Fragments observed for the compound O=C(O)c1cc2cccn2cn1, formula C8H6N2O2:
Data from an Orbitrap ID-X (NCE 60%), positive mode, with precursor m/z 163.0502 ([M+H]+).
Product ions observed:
1) pic 135.055 intensité 19
2) pic 117.044 intensité 98
3) pic 108.044 intensité 22
4) pic 107.060 intensité 3
5) pic 90.034 intensité 100
6) pic 81.033 intensité 6
7) pic 80.049 intensité 8
8) pic 65.038 intensité 2
9) pic 64.018 intensité 3
10) pic 63.023 intensité 69
